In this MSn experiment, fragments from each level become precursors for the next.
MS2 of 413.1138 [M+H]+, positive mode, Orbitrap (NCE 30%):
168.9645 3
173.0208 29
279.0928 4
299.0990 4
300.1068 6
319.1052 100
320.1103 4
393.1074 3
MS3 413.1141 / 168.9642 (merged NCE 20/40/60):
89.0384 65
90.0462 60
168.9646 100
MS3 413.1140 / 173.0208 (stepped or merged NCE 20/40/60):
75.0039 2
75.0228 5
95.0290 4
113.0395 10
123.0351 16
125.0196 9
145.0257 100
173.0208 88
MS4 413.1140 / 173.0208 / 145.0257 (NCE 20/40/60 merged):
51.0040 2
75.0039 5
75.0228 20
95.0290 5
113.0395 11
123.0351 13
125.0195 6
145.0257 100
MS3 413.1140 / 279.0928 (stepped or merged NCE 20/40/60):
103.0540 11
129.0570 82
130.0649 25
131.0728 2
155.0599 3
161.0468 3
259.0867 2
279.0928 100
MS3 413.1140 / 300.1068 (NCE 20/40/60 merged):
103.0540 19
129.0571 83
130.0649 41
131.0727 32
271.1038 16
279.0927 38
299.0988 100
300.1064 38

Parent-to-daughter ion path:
C19H20F3N2O3S+, minus C11H16N2O2S gives C8H4F3O+, minus CO gives C7H4F3+
C19H20F3N2O3S+, minus C2H8F2O2S gives C17H12FN2O+
Formula: C19H19F3N2O3S
Smiles: CCS(=O)(=O)N1CCCc2cc(NC(=O)c3ccccc3C(F)(F)F)ccc21
Name: N-[1-(ethanesulfonyl)-1,2,3,4-tetrahydroquinolin-6-yl]-2-(trifluoromethyl)benzamide
